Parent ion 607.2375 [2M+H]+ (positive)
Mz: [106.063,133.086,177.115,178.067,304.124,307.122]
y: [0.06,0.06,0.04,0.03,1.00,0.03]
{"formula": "C14H17N5OS", "smiles": "c1(SC2CCCN(c3ccccc3)C2=O)nnc(N)n1C", "instrument": "Bruker timsTOF Pro 2", "collision_energy": "40 eV", "ccs": "226.7"}
